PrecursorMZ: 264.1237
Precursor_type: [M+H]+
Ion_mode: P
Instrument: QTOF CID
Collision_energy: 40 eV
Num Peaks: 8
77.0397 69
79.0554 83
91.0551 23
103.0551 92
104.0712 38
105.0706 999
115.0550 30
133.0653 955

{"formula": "C14H17NO4", "smiles": "CCN(CC(=O)O)C(=O)C1CCOc2ccccc21"}
